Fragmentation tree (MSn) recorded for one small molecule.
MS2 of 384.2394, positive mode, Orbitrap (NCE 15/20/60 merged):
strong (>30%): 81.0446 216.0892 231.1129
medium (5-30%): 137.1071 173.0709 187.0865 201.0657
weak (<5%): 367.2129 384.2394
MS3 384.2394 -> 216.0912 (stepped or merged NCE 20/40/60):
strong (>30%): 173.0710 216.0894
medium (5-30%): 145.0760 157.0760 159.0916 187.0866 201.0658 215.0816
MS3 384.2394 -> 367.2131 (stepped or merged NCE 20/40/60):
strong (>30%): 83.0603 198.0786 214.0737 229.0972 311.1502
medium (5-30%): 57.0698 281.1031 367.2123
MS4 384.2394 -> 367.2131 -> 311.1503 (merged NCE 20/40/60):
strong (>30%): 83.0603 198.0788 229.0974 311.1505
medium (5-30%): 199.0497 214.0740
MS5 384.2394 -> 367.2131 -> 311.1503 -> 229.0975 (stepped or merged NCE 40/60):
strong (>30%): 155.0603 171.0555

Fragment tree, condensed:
C21H30N5O2+ -(H3N)-> C21H27N4O2+ -(C4H8)-> C17H19N4O2+ -(C4H6N2)-> C13H13N2O2+
ADDUCT	[M+H]+
FORMULA	C21H29N5O2
SMILES	CC(C)(C)n1cc(CNC(c2cc(OC)cc(OC)c2)c2nccn2C)cn1
